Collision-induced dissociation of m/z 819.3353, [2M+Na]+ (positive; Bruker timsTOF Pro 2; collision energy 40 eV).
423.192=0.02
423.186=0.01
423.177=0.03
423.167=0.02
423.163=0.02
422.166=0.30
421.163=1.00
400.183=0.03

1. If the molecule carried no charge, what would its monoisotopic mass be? 398.1743
2. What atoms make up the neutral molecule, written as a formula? C24H22N4O2
